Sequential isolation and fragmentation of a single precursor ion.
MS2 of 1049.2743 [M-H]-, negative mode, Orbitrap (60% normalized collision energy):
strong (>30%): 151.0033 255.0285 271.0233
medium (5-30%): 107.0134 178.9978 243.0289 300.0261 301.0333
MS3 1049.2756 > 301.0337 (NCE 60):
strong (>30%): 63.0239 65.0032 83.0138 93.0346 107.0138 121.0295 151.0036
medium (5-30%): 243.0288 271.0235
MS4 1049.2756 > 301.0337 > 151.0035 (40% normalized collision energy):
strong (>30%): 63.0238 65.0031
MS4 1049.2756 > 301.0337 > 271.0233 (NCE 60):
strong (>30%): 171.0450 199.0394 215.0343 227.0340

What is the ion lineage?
C47H53O27- -(C32H44O20)-> C15H9O7- -(CH2O)-> C14H7O6-
Q: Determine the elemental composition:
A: C47H54O27
Q: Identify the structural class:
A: Flavonoid glycosides
Q: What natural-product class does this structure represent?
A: Shikimates and Phenylpropanoids; Flavonoids
Q: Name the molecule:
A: Camelliquercetiside A
Q: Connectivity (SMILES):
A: CC1OC(OCC2OC(Oc3c(-c4ccc(O)c(O)c4)oc4cc(O)cc(O)c4c3=O)C(OC(=O)C=Cc3ccc(O)cc3)C(OC3OCC(O)C(O)C3O)C2O)C(O)C(OC2OC(CO)C(O)C(O)C2O)C1O
